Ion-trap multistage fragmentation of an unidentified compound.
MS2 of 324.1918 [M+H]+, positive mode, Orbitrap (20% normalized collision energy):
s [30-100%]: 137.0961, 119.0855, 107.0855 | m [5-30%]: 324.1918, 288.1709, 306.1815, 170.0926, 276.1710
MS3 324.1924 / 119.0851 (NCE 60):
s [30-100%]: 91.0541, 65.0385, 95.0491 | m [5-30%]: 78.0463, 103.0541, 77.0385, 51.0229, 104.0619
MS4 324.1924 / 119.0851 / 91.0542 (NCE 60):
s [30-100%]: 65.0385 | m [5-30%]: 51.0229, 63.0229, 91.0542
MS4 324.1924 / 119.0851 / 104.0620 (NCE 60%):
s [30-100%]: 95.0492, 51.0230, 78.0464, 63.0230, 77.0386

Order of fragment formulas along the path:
C16H26N3O4+, minus C7H15N3O4 gives C9H11+, minus C2H4 gives C7H7+
C16H26N3O4+, minus C7H15N3O4 gives C9H11+, minus CH3 gives C8H8+
Question: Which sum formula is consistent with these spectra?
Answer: C16H25N3O4
Question: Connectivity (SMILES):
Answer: CC(C)(C)c1nnc(C(=O)NCC2CCC3(CCOCC3)O2)o1
